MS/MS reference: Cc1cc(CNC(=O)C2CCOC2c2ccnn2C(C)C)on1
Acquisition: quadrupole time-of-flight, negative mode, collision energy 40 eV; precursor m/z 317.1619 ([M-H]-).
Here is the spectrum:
Large: 202.099 [C11H12N3O-] 149.073 [C8H9N2O-] 119.062 [C7H7N2-] 107.062 [C6H7N2-]. Medium: 246.124 204.113 194.094 [C9H12N3O2-] 193.097 161.107 149.107 133.076 133.040 [C7H5N2O-] 106.055 [C6H6N2-] 105.046 [C6H5N2-] 94.030 [C5H4NO-] 84.047 [C4H6NO-] 83.053 [C5H7O-] 83.014 [C4H3O2-] 70.030 [C3H4NO-] 67.031 [C3H3N2-].
